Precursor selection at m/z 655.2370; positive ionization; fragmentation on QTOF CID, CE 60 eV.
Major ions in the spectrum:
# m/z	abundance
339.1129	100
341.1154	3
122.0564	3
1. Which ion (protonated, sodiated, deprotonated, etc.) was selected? [2M+Na]+
2. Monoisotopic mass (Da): 316.1245
3. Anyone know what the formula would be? C17H20N2O2S
4. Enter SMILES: CC(C)N(CC(N)=O)C(=O)CSc1ccc2ccccc2c1
